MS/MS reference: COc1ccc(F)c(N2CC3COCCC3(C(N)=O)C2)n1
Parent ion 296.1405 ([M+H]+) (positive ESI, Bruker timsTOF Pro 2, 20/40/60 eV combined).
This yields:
| ProductMz | RelativeIntensity |
| :--- | :--- |
| 118.0291 | 0.35 |
| 143.0617 | 0.35 |
| 155.0626 | 0.67 |
| 159.1196 | 0.04 |
| 179.0624 | 0.41 |
| 251.1186 | 0.97 |
| 296.1418 | 1.00 |
